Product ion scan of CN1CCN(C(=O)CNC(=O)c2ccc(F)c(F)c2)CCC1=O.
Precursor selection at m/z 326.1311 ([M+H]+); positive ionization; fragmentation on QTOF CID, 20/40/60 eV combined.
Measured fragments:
87.092 92 C4H11N2+
100.076 345 C5H10NO+
111.092 23 C6H11N2+
112.076 79 C6H10NO+
113.021 329 C6H3F2+
129.103 672 C6H13N2O+
141.015 999 C7H3F2O+
170.042 108 C8H6F2NO+
198.037 132 C9H6F2NO2+
326.131 179 C15H18F2N3O3+
CCS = 168.1
